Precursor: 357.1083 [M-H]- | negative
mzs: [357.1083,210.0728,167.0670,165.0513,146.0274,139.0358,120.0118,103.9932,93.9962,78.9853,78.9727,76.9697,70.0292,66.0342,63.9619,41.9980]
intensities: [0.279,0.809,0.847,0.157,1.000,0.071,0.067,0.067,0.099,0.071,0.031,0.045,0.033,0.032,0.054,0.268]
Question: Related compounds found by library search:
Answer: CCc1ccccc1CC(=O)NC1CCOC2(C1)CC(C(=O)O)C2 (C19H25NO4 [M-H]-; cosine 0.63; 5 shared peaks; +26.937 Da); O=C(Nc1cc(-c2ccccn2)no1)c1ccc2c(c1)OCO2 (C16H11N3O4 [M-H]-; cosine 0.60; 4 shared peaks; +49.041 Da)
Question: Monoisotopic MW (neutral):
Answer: 358.1163
Question: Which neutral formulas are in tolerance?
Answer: C12H27N2O4PS2 (+1.6 ppm), C16H20F2N2O3S (-1.9 ppm), C16H17F3N2O4 (+4.3 ppm); 49 CHNOPSFCl formulas within 5 ppm
Question: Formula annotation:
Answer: C16H20F2N2O3S
Question: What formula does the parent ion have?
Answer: C16H19F2N2O3S-
Question: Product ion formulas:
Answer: 167.0670 C10H9F2-, 146.0274 C5H8NO2S-, 41.9980 CNO-
Question: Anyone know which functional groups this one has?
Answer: amide; sulfonamide; benzene ring; aryl fluoride
Question: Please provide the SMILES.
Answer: C1(C(=O)NC2CC(NS(C)(=O)=O)C2)CC1(C)c1ccc(F)c(F)c1
Question: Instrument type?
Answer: Orbitrap ID-X
Question: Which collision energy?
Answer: merged NCE 20/30/60
